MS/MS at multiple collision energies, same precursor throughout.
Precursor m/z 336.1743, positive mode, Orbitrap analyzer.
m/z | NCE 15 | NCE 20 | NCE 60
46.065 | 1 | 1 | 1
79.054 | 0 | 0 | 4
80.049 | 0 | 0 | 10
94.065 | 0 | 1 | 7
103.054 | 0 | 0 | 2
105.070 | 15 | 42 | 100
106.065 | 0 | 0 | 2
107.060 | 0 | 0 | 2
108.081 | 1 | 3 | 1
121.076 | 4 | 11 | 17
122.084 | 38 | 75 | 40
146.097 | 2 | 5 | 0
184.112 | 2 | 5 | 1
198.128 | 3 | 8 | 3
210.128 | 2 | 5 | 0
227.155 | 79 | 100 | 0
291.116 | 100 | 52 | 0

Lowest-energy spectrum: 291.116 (C15H19N2O2S+) on top. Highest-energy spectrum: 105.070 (C8H9+) on top.
Adduct: [M+H]+. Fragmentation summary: 291.116 C15H19N2O2S+; 122.084 C7H10N2+; 121.076 C7H9N2+; 105.070 C8H9+; 80.049 C5H6N+. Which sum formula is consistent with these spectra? C17H25N3O2S. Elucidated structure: c1(C(CNS(=O)(=O)Cc2cccc(C)c2)N(C)C)cccn1C.
